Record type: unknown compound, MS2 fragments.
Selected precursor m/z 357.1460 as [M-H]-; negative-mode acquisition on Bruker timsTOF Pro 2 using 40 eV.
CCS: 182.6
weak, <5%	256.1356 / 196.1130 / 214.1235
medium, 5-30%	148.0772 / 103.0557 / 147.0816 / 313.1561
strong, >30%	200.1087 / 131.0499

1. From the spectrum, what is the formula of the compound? C19H22N2O5
2. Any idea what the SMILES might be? Cc1cc(C2(NC(=O)CCc3ccccc3C(=O)O)CCOCC2)on1
